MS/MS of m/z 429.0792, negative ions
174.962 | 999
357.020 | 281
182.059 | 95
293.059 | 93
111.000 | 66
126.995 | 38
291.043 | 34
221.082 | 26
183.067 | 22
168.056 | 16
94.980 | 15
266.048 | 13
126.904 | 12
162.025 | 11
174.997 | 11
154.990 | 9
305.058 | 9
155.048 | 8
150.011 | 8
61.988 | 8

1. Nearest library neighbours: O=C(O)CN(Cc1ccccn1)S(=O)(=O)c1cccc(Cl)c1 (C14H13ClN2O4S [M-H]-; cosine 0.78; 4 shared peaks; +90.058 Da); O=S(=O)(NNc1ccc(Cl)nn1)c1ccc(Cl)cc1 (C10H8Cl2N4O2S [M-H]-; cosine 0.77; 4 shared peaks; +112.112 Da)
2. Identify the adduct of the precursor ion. [M-H]-
3. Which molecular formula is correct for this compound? C20H19ClN4O3S
4. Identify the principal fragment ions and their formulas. 357.020 C16H10ClN4O2S-
5. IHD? 13
6. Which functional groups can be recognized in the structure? sulfone, methoxy, benzene ring, aryl chloride
7. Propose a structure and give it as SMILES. COCCCn1c(N)c(S(=O)(=O)c2ccc(Cl)cc2)c2nc3ccccc3nc21
8. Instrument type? Orbitrap ID-X
9. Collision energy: 60% (normalized)
